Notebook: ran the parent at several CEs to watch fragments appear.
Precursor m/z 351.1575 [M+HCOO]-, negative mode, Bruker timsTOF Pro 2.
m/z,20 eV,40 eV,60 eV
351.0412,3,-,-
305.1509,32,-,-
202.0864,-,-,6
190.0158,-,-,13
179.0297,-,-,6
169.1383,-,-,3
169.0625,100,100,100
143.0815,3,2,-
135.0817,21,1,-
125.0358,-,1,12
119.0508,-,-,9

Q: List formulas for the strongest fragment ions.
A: 305.1509 C16H21N2O4-; 169.0625 C7H9N2O3-; 135.0817 C9H11O-; 125.0358 C5H5N2O2-
Q: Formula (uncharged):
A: C16H22N2O4
Q: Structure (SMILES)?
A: O(C)c1cccc(C(C)C(=O)N2CCOC(C)C2C(N)=O)c1
